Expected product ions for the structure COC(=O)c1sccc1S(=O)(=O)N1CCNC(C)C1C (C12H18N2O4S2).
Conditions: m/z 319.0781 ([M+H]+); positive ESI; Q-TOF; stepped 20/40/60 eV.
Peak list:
[
> 70.0658 | 3 "C4H8N+"
> 71.0611 | 2
> 72.0815 | 3 "C4H10N+"
> 84.0814 | 2 "C5H10N+"
> 97.9826 | 2 "C4H2OS+"
> 99.0921 | 66 "C5H11N2+"
> 113.1078 | 15 "C6H13N2+"
> 123.9856 | 4
> 125.9774 | 10 "C5H2O2S+"
> 141.0009 | 3 "C6H5O2S+"
> 152.0168 | 3
> 158.9572 | 3 "C5H3O2S2+"
> 171.9526 | 14 "C5H2NO2S2+"
> 174.9521 | 5 "C5H3O3S2+"
> 189.9633 | 4 "C5H4NO3S2+"
> 204.9629 | 18 "C6H5O4S2+"
> 215.9788 | 28 "C7H6NO3S2+"
> 248.0050 | 4 "C8H10NO4S2+"
> 287.0525 | 28 "C11H15N2O3S2+"
> 319.0788 | 100 "C12H19N2O4S2+"
]
Ion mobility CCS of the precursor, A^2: 168.9
